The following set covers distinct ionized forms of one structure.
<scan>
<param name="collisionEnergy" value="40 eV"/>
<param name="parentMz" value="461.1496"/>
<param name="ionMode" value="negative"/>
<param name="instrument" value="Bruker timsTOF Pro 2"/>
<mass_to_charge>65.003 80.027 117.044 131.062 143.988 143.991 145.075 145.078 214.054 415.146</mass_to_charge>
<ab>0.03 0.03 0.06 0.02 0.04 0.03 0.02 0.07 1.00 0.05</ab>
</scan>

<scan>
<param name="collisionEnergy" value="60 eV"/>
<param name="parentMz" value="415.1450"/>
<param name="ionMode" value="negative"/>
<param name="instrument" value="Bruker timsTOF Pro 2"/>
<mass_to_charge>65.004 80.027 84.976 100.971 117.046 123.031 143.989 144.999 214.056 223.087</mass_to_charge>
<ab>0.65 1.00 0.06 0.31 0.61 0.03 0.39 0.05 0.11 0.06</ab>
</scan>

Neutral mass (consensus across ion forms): 416.1514 from 461.1496 as [M+HCOO]-; 416.1523 from 415.1450 as [M-H]-
formula: C20H24N4O4S
fragments: from the [M-H]- precursor, 214.056 C9H12NO3S-, 117.046 C7H5N2-, 100.971 C3HO2S-
smiles: CCn1c(CNC(=O)c2cc(S(=O)(=O)N3CCCC3)c(C)o2)nc2ccccc21
